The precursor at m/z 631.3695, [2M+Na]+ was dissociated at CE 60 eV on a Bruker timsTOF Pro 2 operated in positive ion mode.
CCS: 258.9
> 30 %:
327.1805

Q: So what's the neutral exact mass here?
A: 304.1899
Q: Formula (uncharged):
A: C16H24N4O2
